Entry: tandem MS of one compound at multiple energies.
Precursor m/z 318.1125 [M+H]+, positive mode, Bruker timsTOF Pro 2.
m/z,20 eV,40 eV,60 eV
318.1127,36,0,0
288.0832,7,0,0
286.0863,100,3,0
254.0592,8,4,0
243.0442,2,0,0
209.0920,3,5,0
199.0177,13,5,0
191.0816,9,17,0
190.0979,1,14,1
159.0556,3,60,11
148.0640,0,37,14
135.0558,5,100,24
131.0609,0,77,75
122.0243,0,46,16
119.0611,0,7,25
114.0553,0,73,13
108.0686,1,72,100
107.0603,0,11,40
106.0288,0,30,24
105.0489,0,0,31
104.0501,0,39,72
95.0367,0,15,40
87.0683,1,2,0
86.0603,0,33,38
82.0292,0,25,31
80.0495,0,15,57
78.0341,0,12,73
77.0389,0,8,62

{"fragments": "286.0863 C11H16N3O4S+, 199.0177 C7H7N2O3S+, 191.0816 C10H11N2O2+, 159.0556 C9H7N2O+, 148.0640 C8H8N2O+, 131.0609 C8H7N2+, 119.0611 C7H7N2+, 114.0553 C5H8NO2+", "formula": "C12H19N3O5S", "smiles": "CNS(=O)(=O)c1ccc(C(=O)NC(C)C(OC)OC)cn1", "name": "N-(1,1-dimethoxypropan-2-yl)-6-(methylsulfamoyl)pyridine-3-carboxamide"}
